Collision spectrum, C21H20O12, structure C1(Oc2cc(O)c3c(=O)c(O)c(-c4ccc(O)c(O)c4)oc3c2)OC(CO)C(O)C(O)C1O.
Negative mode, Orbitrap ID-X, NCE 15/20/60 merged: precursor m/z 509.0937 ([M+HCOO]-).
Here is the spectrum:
MZ        I
107.013   4
121.029   10
151.003   51
175.003   8
178.998   4
193.013   2
273.039   3
300.026   35
301.034   100
463.088   60
